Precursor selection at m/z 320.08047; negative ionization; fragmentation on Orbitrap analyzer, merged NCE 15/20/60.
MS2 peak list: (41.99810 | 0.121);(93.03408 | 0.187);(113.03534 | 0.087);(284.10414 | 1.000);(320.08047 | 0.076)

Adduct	[M+Cl]-
Candidate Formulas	C15H15N3O3 (-1.0 ppm), C8H15N9OS (-3.4 ppm), C10H24ClN3S2 (+3.7 ppm), C10H18F3N3OS (-4.2 ppm), C8H12FN9O2 (+4.5 ppm); 15 CHNOPSFCl formulas within 5 ppm
Formula	C15H15N3O3
Precursor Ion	C15H15ClN3O3-
Neutral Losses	ClH (hydrogen chloride) to 284.10414
Diagnostic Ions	41.99810 = cyanate
Smiles	CNC(=O)CNC(=O)c1ccnc(Oc2ccccc2)c1
